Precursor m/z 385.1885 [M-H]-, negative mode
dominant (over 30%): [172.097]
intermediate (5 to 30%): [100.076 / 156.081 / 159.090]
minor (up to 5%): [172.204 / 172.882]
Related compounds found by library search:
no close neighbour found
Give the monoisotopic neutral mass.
386.1954
Which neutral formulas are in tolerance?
C12H28ClFN8O3 (+0.2 ppm), C20H26N4O4 (+1.0 ppm), C21H22N8 (-2.5 ppm), C15H26F4N4O3 (+4.3 ppm); 76 CHNOPSFCl formulas within 10 ppm
Deduce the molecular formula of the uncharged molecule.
C20H26N4O4
What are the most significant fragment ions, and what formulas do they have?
172.097 C8H14NO3-, 100.076 C5H10NO-
SMILES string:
Cc1ccc(-n2nnc(CC(=O)N(CCC(=O)O)C3CCOCC3)c2C)cc1
Instrument:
Bruker timsTOF Pro 2
Energy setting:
40 eV
CCS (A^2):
202.5
